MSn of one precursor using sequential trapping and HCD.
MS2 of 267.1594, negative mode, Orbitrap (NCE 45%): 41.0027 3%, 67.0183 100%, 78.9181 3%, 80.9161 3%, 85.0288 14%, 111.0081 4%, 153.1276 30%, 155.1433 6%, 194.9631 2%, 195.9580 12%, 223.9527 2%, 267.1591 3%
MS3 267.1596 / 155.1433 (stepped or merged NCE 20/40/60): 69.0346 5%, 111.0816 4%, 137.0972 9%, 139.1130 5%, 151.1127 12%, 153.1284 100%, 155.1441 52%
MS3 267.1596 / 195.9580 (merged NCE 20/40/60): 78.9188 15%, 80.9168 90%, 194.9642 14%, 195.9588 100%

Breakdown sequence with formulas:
C15H23O4-, minus C5H4O3 gives C10H19O-
{"adduct": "[M-H]-", "formula": "C15H24O4", "smiles": "CC1CCC(C(C)C)C(OC(=O)C2CC2C(=O)O)C1"}
